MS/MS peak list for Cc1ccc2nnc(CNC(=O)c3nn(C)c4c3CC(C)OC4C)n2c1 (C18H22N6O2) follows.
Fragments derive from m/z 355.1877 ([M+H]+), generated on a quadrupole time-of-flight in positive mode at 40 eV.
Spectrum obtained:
**Small peaks** 92.049 [C6H6N+]
**Mid-size peaks** 134.072 [C7H8N3+] 149.072 [C8H9N2O+]
**Big peaks** 146.072 [C8H8N3+] 193.098 [C10H13N2O2+]
CCS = 191.4
